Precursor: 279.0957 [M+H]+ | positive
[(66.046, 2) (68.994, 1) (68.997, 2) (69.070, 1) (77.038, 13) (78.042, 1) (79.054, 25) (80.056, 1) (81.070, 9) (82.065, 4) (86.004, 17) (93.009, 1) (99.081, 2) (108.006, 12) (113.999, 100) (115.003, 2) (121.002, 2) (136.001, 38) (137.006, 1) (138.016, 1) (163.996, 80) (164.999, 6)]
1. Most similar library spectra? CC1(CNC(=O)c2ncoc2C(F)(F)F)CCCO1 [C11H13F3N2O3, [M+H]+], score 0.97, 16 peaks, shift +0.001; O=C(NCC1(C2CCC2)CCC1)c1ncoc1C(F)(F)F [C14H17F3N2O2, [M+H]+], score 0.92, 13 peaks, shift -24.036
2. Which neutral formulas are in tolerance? C8H14F4N2O4 (-2.0 ppm), C11H13F3N2O3 (+2.1 ppm), C9H10N8O3 (+3.0 ppm), C16H16ClFO (+3.8 ppm), C14H18N2S2 (-9.8 ppm); 33 CHNOPSFCl formulas within 10 ppm
3. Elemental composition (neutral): C11H13F3N2O3
4. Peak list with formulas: 163.996 C5HF3NO2+; 136.001 C4HF3NO+; 108.006 C3HF3N+; 79.054 C6H7+; 77.038 C6H5+
5. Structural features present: amide, alcohol, trifluoromethyl
6. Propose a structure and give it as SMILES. O=C(NCC1(CCO)CC1)c1ncoc1C(F)(F)F
7. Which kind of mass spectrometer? Bruker timsTOF Pro 2
8. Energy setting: 60 eV
9. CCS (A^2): 150.3
